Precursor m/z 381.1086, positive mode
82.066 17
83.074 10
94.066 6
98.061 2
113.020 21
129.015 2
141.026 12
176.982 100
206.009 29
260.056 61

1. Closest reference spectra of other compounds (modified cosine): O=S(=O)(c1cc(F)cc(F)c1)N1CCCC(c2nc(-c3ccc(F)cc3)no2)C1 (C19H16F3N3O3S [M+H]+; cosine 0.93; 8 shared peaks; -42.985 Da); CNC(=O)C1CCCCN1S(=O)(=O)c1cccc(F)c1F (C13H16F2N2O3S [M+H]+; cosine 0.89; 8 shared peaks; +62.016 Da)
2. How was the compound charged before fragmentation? [M+H]+
3. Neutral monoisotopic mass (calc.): 380.1006
4. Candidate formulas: C10H20ClF3N6O2S (+1.1 ppm), C18H18F2N2O3S (+1.9 ppm), C9H22Cl2N6O6 (+9.3 ppm); 165 CHNOPSFCl formulas within 10 ppm
5. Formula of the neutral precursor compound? C18H18F2N2O3S
6. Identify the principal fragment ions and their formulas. 260.056 C11H12F2NO2S+; 206.009 C7H6F2NO2S+; 176.982 C6H3F2O2S+
7. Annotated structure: O=C(Nc1ccccc1)C1CCN(S(=O)(=O)c2cccc(F)c2F)CC1
8. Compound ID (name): 1-(2,3-difluorobenzenesulfonyl)-N-phenylpiperidine-4-carboxamide
9. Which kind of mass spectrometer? Bruker timsTOF Pro 2
10. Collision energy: 40 eV
11. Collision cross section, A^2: 181.4
